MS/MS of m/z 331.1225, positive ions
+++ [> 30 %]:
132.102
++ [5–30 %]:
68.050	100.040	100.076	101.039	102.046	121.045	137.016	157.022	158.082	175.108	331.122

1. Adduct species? [M+H]+
2. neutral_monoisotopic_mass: 330.1146
3. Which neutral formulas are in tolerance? C14H12F2N8 (-0.2 ppm), C15H20ClFN2O3 (+1.7 ppm), C13H25ClFO4P (-3.3 ppm), C13H16F2N4O4 (+3.8 ppm), C13H17ClF2N6 (-5.8 ppm); 64 CHNOPSFCl formulas within 10 ppm
4. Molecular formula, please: C15H20ClFN2O3
5. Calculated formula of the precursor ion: C15H21ClFN2O3+
6. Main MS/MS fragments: 175.108 C7H15N2O3+, 158.082 C7H12NO3+, 157.022 C8H7ClF+, 132.102 C6H14NO2+, 101.039 C8H5+, 100.076 C5H10NO+, 100.040 C4H6NO2+, 68.050 C4H6N+
7. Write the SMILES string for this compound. COC1CN(C(=O)NC(C)c2c(F)cccc2Cl)CC1OC
8. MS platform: Bruker timsTOF Pro 2
9. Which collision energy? stepped 20/40/60 eV
10. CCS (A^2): 173.7
